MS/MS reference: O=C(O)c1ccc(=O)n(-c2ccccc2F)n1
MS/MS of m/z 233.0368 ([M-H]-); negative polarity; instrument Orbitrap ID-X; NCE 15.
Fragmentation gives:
dominant: 169.0399 [C10H5N2O-]	189.0462 [C10H6FN2O-]. intermediate: 118.0293. minor: 52.0188.
